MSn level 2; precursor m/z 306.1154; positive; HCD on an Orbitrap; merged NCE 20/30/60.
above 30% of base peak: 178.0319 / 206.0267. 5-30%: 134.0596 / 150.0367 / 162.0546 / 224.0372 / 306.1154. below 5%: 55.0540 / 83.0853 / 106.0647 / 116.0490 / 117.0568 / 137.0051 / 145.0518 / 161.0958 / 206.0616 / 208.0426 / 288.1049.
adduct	[M+H]+
candidate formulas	C16H19NO3S (-1.4 ppm), C10H18F3NO6 (-1.6 ppm), C11H19F4NO2S (+2.8 ppm); 20 CHNOPSFCl formulas within 5 ppm
formula	C16H19NO3S
precursor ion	C16H20NO3S+
smiles	c1(O)c([S+]([O-])C2CCCCC2)c(=O)n(C)c2ccccc12
